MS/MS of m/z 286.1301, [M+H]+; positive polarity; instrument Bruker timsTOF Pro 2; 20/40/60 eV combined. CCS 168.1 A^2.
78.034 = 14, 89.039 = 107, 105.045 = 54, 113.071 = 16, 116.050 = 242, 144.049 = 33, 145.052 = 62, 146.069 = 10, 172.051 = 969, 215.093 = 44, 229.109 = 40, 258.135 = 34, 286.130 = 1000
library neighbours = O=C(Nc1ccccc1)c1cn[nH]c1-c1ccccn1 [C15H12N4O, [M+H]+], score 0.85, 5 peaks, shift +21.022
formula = C14H15N5O2
fragments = 258.135 C13H16N5O+; 229.109 C12H13N4O+; 215.093 C11H11N4O+; 172.051 C9H6N3O+; 145.052 C7H5N4+
neutral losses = CO (carbon monoxide) to 258.135
smiles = O=C1CN(C(=O)c2cn[nH]c2-c2ccncc2)CCCN1
